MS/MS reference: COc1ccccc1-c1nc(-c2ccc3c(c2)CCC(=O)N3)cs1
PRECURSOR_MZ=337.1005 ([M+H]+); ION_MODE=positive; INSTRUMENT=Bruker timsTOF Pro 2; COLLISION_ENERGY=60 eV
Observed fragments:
{115.0545 (0.20), 130.0657 (0.46), 142.0657 (0.38), 143.0736 (0.52), 147.0270 (0.35), 148.0324 (0.43), 171.0685 (0.40), 174.0380 (1.00), 175.0453 (0.97), 203.0404 (0.49), 267.0713 (0.20), 293.0747 (0.20)}
